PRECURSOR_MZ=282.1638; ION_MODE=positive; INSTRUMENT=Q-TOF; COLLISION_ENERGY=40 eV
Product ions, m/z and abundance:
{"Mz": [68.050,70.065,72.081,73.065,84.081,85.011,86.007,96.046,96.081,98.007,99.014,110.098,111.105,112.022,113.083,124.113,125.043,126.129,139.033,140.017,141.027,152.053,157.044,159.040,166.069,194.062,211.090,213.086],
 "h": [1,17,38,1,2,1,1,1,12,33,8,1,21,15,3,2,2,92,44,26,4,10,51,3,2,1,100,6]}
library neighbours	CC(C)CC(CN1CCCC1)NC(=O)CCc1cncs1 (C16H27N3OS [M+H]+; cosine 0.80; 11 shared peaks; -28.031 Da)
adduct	[M+H]+
candidate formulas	C14H23N3OS (+1.2 ppm), C13H25ClFNO2 (+2.6 ppm), C19H20FN (-5.2 ppm), C13H28ClNOS (-5.3 ppm); 15 CHNOPSFCl formulas within 10 ppm
formula	C14H23N3OS
fragments	211.090 C10H15N2OS+, 157.044 C6H9N2OS+, 126.129 C8H16N+
groups	amide, tertiary amine, pyrrolidine, thiazole
smiles	C(C)(C)(CN1CCCC1)NC(=O)CCc1cncs1
name	N-[2-methyl-1-(pyrrolidin-1-yl)propan-2-yl]-3-(1,3-thiazol-5-yl)propanamide
